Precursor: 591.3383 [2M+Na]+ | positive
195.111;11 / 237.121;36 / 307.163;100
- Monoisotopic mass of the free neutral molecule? 284.1736
- Formula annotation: C14H24N2O4
- Precursor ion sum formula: C28H48N4NaO8+
- Any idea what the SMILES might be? COCCN1CCCN(C(=O)CC2(O)CCC2)CC1=O
- MS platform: Bruker timsTOF Pro 2
- Which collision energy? 60 eV
- Collision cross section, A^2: 232.8
